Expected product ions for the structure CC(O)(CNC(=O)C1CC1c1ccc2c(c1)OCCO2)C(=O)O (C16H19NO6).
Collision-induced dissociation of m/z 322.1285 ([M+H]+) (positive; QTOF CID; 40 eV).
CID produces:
msms = {131.0501: (100, "C9H7O+"), 175.0765: (92, "C11H11O2+"), 159.0448: (37, "C10H7O2+"), 203.0707: (36, "C12H11O3+"), 160.0524: (15, "C10H8O2+"), 213.0648: 12, 147.0507: 11, 175.0401: (11, "C10H7O3+"), 186.0648: 10, 185.0629: (10, "C12H9O2+"), 147.0469: (9, "C9H7O2+"), 103.0550: (8, "C8H7+"), 203.0761: 8}
Collision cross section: 243.3
